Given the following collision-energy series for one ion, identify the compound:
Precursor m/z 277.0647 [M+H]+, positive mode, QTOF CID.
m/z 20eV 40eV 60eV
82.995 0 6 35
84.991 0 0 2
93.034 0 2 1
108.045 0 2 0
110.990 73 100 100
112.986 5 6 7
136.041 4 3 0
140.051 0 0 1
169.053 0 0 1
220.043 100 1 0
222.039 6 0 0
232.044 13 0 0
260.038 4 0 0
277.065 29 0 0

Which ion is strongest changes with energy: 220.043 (C11H10NO2S+) at the low end, 110.990 (C5H3OS+) at the high end.
{"formula": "C13H12N2O3S", "smiles": "NC(=O)COc1cccc(NC(=O)c2ccsc2)c1"}
